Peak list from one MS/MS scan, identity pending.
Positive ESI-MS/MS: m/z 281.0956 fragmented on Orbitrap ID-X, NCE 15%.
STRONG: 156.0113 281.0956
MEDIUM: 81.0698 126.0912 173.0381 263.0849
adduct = [M+H]+
formula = C13H16N2O3S
smiles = O=C(O)c1csc(CCNC(=O)C2CC=CCC2)n1
